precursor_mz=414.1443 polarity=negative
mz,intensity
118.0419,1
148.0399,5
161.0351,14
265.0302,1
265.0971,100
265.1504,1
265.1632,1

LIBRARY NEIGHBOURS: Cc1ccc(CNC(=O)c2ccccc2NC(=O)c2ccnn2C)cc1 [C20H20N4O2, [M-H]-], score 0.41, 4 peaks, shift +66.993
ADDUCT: [M-H]-
FORMULA: C24H21N3O4
PRECURSOR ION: C24H20N3O4-
RDBE: 16
SMILES: c12ccccc1c(=O)n(CCc1ccccc1)c(=O)n2Cc1ccc(C(=O)NO)cc1
INSTRUMENT: Orbitrap ID-X
COLLISION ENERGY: 30% (normalized)
